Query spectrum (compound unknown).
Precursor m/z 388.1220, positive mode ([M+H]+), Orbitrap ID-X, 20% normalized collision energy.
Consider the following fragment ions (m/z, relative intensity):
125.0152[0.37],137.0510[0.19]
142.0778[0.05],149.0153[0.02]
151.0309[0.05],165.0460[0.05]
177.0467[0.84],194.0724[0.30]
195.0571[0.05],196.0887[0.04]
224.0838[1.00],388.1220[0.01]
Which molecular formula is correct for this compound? C20H19ClFN3O2
Top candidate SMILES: Fc1ccc(-c2noc(CNC3(Cc4ccc(Cl)cc4)CCOC3)n2)cc1
